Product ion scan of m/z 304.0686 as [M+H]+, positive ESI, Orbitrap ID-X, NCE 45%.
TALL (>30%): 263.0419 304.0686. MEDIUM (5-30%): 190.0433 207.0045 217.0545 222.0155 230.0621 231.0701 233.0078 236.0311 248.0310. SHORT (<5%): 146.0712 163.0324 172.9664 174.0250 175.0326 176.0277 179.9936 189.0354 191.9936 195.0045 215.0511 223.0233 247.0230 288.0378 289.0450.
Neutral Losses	CH3 (a methyl radical) to 289.0450
Formula	C13H13N5S2
Smiles	s1cc(-c2cccc(-c3csc(NC)n3)n2)nc1NC
